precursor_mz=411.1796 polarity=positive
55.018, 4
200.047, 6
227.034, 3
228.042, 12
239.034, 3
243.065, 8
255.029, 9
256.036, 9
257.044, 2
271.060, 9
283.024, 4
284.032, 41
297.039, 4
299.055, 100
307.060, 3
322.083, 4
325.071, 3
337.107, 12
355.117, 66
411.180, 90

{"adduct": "[M+H]+", "candidate_formulas": "C18H19FN10O (-1.0 ppm), C24H26O6 (-1.5 ppm), C21H18N10 (+1.8 ppm), C13H19F5N10 (+2.2 ppm), C16H28ClFN4O5 (-2.2 ppm); 70 CHNOPSFCl formulas within 5 ppm", "formula": "C24H26O6", "fragments": "355.117 C20H19O6+, 337.107 C20H17O5+, 299.055 C16H11O6+, 284.032 C15H8O6+, 271.060 C15H11O5+, 256.036 C14H8O5+, 255.029 C14H7O5+, 228.042 C13H8O4+", "groups": "phenol; methoxy; benzene ring; prenyl", "smiles": "COc1c(O)cc2oc3cc4c(c(O)c3c(=O)c2c1CC=C(C)C)CCC(C)(C)O4", "name": "3-isomangostin", "main_family": "Clusiaceae", "instrument": "Orbitrap ID-X, MSn scans merged into one pseudo-MS2", "collision_energy": "merged NCE 20/40/45/60"}
